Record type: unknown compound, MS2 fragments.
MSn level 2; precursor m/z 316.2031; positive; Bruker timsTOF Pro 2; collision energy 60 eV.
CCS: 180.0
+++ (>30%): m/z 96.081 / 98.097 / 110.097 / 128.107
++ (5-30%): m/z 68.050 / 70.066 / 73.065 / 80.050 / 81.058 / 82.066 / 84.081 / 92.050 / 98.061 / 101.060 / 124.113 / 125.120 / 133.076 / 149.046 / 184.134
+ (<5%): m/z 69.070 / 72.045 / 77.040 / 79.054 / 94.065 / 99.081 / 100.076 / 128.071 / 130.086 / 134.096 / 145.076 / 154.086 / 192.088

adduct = [M+H]+
formula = C18H25N3O2
smiles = COC(=O)C(C)CN1CCC(n2c(C)nc3ccccc32)CC1
name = methyl 2-methyl-3-[4-(2-methyl-1H-1,3-benzodiazol-1-yl)piperidin-1-yl]propanoate
